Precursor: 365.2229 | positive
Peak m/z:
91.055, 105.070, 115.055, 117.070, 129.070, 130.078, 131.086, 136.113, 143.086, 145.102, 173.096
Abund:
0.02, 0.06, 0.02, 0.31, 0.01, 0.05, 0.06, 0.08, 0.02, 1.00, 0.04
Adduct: [M+H]+
Formula: C23H28N2O2
Fragments: 173.096 C12H13O+; 145.102 C11H13+; 136.113 C9H14N+; 131.086 C10H11+; 130.078 C10H10+; 117.070 C9H9+; 105.070 C8H9+
Smiles: C(NC(=O)C1(c2cccc(C)c2)CCC1)C(=O)Nc1c(C)cc(C)cc1C
Instrument: Bruker timsTOF Pro 2
Collision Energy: 40 eV
Ccs: 193.6
